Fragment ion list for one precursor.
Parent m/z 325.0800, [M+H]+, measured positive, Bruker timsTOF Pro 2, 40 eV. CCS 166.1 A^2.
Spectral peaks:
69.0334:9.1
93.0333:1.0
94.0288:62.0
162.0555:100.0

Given [M+H]+, one obtains M = 325.0800 - 1.0073 = 324.0727 Da.
Of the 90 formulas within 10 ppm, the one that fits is C15H11F3N2O3 (+1.7 ppm, RDBE 10).
Fragment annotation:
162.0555 C9H8NO2+, loss of C6H4F3NO
94.0288 C5H4NO+, loss of C10H8F3NO2
69.0334 C4H5O+, loss of C11H7F3N2O2
The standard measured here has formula C15H11F3N2O3 and structure Cc1oc(-c2ccco2)nc1Cn1cccc(C(F)(F)F)c1=O.
